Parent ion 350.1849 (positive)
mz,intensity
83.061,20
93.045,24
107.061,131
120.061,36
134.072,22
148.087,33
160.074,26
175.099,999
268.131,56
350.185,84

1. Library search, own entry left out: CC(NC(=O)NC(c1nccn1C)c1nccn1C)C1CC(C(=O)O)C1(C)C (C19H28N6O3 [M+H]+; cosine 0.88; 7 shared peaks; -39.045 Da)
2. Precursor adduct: [M+H]+
3. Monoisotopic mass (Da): 349.1763
4. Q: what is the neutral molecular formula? C17H19N9
5. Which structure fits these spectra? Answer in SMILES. c1(C(Nc2ncnc3c2ncn3C2CC2)c2nccn2C)nccn1C
6. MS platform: Bruker timsTOF Pro 2
7. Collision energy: 20/40/60 eV combined
8. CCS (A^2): 185.5
